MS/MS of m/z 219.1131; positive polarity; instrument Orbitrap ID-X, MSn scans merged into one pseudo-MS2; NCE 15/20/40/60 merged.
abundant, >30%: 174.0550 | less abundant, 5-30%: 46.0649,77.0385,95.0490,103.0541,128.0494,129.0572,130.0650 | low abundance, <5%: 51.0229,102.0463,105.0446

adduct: [M+H]+
formula: C12H14N2O2
diagnostic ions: 130.0650 = indolylmethyl (quinolinium); 77.0385 = phenyl
smiles: CN(C)Cc1c[nH]c2ccc(C(=O)O)cc12
